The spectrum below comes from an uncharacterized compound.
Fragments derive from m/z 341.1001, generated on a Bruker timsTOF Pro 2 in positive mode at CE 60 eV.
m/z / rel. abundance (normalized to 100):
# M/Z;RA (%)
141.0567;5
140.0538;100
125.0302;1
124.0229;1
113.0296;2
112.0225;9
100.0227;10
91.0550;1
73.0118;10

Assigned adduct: [M+H]+. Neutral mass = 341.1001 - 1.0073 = 340.0928 Da.
formula_candidates=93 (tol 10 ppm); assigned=C15H20N2O3S2; error=+3.8 ppm; rdbe=7
Formulas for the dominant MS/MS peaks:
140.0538 C7H10NS+, loss of C8H11NO3S
100.0227 C4H6NS+, loss of C11H15NO3S
These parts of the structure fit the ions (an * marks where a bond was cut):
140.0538 *C(C)(C)c1nc(C)cs1
100.0227 *c1nc(C)cs1
ID: COc1ccc(C)cc1S(=O)(=O)NC(C)(C)c1nc(C)cs1  FORMULA: C15H20N2O3S2
